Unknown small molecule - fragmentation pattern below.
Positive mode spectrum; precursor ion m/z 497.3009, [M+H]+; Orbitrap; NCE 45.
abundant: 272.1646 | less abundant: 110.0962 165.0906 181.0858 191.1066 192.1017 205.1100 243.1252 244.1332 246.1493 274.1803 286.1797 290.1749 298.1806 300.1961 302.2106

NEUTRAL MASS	496.2937
PRECURSOR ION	C29H41N2O5+
FRAGMENTS	300.1961 C19H26NO2+, 274.1803 C17H24NO2+, 272.1646 C17H22NO2+, 205.1100 C12H15NO2+, 192.1017 C11H14NO2+
FORMULA	C29H40N2O5
RDBE	11
CLASS	Emetine alkaloids
GROUPS	methoxy, secondary amine, benzene ring, piperidine
SMILES	C1C(CC)C(CC2NCCc3cc(OC)c(OC)cc32)CC2c3cc(OC)c(OC)cc3CC[N+]12[O-]
